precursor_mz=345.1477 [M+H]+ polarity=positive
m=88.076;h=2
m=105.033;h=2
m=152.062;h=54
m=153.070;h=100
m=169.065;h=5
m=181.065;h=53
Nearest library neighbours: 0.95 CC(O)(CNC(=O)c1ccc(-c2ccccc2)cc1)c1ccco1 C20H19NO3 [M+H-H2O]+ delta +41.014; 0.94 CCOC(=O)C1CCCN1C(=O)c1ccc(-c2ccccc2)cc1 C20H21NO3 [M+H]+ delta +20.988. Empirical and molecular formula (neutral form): C23H20O3. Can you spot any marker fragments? 105.033 = benzoyl. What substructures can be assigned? ester; ketone; benzene ring. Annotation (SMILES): CCc1ccc(C(=O)COC(=O)c2ccccc2-c2ccccc2)cc1. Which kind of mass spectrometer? Orbitrap ID-X. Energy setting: NCE 60.
